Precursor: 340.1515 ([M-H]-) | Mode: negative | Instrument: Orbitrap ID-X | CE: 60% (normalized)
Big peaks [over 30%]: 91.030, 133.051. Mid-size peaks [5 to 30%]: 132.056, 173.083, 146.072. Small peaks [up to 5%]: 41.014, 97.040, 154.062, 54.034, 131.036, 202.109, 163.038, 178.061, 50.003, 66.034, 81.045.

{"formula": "C16H19N7O2", "smiles": "Cn1c(N2CCC(Nc3ncnn4cccc34)C2)cc(=O)n(C)c1=O"}
